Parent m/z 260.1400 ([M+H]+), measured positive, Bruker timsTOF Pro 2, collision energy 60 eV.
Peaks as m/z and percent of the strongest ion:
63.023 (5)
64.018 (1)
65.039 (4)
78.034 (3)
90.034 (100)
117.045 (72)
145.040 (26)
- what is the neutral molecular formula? C14H17N3O2
- Which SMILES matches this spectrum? COCCN(C(=O)c1cn2ccccc2n1)C1CC1
